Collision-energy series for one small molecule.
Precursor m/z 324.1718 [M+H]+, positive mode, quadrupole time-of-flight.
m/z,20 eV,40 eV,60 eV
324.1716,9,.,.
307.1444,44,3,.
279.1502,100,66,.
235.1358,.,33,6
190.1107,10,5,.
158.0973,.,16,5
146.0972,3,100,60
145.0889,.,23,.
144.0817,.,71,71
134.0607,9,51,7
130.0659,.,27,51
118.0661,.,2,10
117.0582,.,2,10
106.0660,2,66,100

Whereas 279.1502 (C18H19N2O+) is the most intense fragment under gentle conditions, 106.0660 (C7H8N+) prevails under harsh ones.
1. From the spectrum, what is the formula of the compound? C19H21N3O2
2. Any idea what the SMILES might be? c12ccccc1C(C(N)=O)CC(C)N2Cc1ccc(C(N)=O)cc1
